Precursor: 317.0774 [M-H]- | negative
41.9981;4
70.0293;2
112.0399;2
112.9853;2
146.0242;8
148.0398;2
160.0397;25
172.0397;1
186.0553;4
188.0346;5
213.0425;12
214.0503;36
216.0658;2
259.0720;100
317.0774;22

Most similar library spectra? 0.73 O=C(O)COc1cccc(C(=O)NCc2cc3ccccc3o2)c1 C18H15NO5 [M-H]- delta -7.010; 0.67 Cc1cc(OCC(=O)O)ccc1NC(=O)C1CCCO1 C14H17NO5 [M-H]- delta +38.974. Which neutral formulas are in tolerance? C15H14N2O6 (-1.6 ppm), C16H15FN2O2S (+2.7 ppm), C15H20ClFO2S (-3.1 ppm), C13H19ClF4S (+4.6 ppm); 34 CHNOPSFCl formulas within 5 ppm. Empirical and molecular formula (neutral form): C15H14N2O6. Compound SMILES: N1(C2CCC(=O)NC2=O)Cc2c(OCC(=O)O)cccc2C1=O. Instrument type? Orbitrap ID-X. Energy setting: stepped or merged NCE 15/20/60.
